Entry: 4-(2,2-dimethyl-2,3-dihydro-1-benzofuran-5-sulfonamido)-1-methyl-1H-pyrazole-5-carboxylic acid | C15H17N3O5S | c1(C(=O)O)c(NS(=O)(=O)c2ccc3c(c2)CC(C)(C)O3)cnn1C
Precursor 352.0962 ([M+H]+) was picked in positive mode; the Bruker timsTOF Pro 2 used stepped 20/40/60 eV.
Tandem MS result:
mz = [352.0969, 308.1070, 244.1453, 240.0696, 213.0586, 211.0427, 204.0077, 203.1182, 195.0479, 176.1070, 163.0758, 147.0809, 146.0729, 132.0575, 119.0860, 117.0706, 107.0500, 97.0113, 96.0563, 91.0549];
ab = [100, 64, 11, 6, 27, 22, 4, 6, 80, 8, 15, 22, 6, 4, 7, 4, 4, 4, 32, 14];
Collision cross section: 189.7
